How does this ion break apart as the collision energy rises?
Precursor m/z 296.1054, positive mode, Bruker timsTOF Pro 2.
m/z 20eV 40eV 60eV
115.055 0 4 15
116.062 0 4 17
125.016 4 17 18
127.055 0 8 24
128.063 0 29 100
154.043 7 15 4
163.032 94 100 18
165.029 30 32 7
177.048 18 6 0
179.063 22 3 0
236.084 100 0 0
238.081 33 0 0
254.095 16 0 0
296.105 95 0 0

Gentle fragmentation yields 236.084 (C13H15ClNO+) as the main ion, while stronger fragmentation makes 128.063 (C10H8+) the main ion.
ADDUCT: [M+H]+
FRAGMENTS: 254.095 C13H17ClNO2+, 236.084 C13H15ClNO+, 179.063 C11H12Cl+, 177.048 C11H10Cl+, 163.032 C10H8Cl+, 154.043 C8H9ClN+, 128.063 C10H8+, 127.055 C10H7+
FORMULA: C15H18ClNO3
SMILES: CC(=O)OCC1CCC(=O)N(C)C1c1cccc(Cl)c1
